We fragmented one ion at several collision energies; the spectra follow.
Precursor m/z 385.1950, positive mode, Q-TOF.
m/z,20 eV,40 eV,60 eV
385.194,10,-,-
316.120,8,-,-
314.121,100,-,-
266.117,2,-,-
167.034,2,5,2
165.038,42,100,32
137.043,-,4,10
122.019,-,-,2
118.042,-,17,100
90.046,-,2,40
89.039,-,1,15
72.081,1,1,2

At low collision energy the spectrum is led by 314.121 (C18H20NO2S+); at high energy, 118.042 (C8H6O+) takes over.
- Which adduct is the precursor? [M+H]+
- State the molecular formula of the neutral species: C22H28N2O2S
- Identity: N-[2-(4-methoxyphenyl)-2-(pyrrolidin-1-yl)ethyl]-4-[(methylsulfanyl)methyl]benzamide
- Connectivity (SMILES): C1CCCN1C(CNC(=O)c1ccc(CSC)cc1)c1ccc(OC)cc1
